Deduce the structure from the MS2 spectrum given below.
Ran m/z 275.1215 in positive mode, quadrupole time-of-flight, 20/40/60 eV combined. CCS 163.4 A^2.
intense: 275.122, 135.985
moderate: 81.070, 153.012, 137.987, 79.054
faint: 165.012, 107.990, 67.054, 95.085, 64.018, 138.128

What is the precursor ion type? [M+H]+. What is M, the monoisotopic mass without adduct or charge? 274.1140. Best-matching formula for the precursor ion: C15H19N2OS+. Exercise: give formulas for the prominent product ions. 153.012 C6H5N2OS+; 135.985 C6H2NOS+; 81.070 C6H9+. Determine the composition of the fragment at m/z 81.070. C6H9+. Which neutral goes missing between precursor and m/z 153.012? C9H14. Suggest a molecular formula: C15H18N2OS. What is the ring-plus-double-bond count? 8. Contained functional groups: amide; nitrile; pyrrolidine; thiophene. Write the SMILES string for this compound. N#Cc1ccsc1C(=O)N1CCC2(CCCCC2)C1.
